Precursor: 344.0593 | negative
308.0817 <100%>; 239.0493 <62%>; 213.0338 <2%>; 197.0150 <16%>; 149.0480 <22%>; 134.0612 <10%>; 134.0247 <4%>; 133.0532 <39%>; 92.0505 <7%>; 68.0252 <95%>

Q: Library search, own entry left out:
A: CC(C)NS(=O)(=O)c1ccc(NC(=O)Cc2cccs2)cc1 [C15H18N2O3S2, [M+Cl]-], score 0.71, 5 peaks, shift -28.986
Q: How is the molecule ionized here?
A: [M+Cl]-
Q: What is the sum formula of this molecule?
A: C12H15N5O3S
Q: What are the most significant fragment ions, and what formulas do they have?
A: 308.0817 C12H14N5O3S-; 239.0493 C10H11N2O3S-; 134.0612 C8H8NO-; 92.0505 C6H6N-; 68.0252 C2H2N3-
Q: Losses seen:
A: ClH (hydrogen chloride) to 308.0817
Q: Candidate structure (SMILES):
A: c1cc(NC(C)=O)ccc1S(=O)(=O)NCCn1cncn1
Q: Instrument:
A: Orbitrap ID-X, MSn scans merged into one pseudo-MS2
Q: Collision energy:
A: NCE 15/20/40/60 merged
